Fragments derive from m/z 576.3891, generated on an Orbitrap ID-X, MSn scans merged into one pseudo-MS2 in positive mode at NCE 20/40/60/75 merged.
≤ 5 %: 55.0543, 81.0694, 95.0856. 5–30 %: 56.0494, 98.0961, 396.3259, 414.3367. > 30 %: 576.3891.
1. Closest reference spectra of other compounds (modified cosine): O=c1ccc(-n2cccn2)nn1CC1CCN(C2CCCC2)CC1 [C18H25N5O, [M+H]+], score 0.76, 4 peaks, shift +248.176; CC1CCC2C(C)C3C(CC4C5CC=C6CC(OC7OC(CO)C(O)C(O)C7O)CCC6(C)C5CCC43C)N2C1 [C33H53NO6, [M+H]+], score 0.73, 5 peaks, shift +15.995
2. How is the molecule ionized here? [M+H]+
3. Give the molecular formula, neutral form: C33H53NO7
4. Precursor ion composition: C33H54NO7+
5. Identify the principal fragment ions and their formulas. 414.3367 C27H44NO2+, 98.0961 C6H12N+, 56.0494 C3H6N+
6. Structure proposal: CC1CCC2C(C)C3CCC4C(CC5C4CC(=O)C4CCC(OC6OC(CO)C(O)C(O)C6O)CC45C)C3CN2C1
7. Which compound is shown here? 6-oxocevan-2-yl hexopyranoside
8. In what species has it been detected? Fritillaria pallidiflora, Fritillaria monantha and others
